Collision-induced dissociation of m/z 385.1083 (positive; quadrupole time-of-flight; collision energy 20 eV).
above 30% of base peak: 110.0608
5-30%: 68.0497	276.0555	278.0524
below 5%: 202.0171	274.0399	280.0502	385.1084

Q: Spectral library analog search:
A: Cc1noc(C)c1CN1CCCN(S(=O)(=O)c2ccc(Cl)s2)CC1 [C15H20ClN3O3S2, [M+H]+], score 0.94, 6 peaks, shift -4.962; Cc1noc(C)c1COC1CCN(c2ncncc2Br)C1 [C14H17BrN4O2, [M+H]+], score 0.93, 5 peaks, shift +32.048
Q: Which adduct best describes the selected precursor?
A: [M+H]+
Q: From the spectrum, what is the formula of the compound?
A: C18H22Cl2N2O3
Q: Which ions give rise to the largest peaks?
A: 276.0555 C12H16Cl2NO2+; 110.0608 C6H8NO+; 68.0497 C4H6N+
Q: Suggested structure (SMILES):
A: CCOC(=O)C(c1cc(Cl)cc(Cl)c1)N(CC)Cc1c(C)noc1C
Q: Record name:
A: ethyl 2-(3,5-dichlorophenyl)-2-{[(3,5-dimethyl-1,2-oxazol-4-yl)methyl](ethyl)amino}acetate
